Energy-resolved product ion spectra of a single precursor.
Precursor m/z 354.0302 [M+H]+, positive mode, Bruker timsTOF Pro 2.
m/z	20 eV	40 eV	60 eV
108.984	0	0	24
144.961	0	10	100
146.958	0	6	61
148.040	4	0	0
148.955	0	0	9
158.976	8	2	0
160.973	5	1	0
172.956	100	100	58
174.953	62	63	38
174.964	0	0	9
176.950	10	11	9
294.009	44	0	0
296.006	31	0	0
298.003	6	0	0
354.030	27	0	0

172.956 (C7H3Cl2O+) dominates at low energy and 144.961 (C6H3Cl2+) at high energy.
fragments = 294.009 C14H10Cl2NO2+; 172.956 C7H3Cl2O+; 144.961 C6H3Cl2+; 108.984 C6H2Cl+
formula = C16H13Cl2NO4
smiles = COC(=O)COc1cccc(NC(=O)c2cc(Cl)ccc2Cl)c1
name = methyl 2-[3-(2,5-dichlorobenzamido)phenoxy]acetate
